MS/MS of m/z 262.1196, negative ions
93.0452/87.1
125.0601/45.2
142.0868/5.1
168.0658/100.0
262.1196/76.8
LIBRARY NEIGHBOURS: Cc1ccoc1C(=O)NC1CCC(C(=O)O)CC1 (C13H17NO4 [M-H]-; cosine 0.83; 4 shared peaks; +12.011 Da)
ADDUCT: [M-H]-
NEUTRAL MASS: 263.1270
FORMULA: C13H17N3O3
SMILES: O=C(Nc1cccnc1)NC1CCC(C(=O)O)CC1
INSTRUMENT: Bruker timsTOF Pro 2
COLLISION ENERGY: 20 eV
CCS: 164.6
